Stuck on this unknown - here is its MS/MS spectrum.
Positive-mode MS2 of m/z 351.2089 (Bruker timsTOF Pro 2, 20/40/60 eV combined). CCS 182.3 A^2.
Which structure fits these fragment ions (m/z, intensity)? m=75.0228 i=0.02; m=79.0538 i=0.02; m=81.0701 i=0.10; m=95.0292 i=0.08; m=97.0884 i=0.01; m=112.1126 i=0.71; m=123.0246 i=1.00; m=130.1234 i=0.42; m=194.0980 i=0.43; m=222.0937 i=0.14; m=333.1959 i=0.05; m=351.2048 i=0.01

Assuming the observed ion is [M+H]+, M is 351.2089 - 1.0073 = 350.2016 Da.
formula_candidates=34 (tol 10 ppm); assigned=C19H27FN2O3; error=+3.0 ppm; rdbe=7
Fragment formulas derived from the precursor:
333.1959 C19H26FN2O2+, loss of water (H2O)
222.0937 C12H13FNO2+, loss of C7H15NO
194.0980 C11H13FNO+, loss of C8H15NO2
130.1234 C7H16NO+, loss of C12H12FNO2
123.0246 C7H4FO+, loss of C12H24N2O2
112.1126 C7H14N+, loss of C12H14FNO3
95.0292 C6H4F+, loss of C13H24N2O3
81.0701 C6H9+, loss of C13H19FN2O3
Fragment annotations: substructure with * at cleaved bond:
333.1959 *C1(CN(C)C(=O)C(NC(=O)c2ccccc2F)C(C)C)CCCC1
222.0937 *C(=O)C(NC(=O)c1ccccc1F)C(C)C
194.0980 *C(NC(=O)c1ccccc1F)C(C)C
130.1234 *N(C)CC1(O)CCCC1
Best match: 2-[(2-fluorophenyl)formamido]-N-[(1-hydroxycyclopentyl)methyl]-N,3-dimethylbutanamide (C19H27FN2O3), SMILES CC(C)C(NC(=O)c1ccccc1F)C(=O)N(C)CC1(O)CCCC1
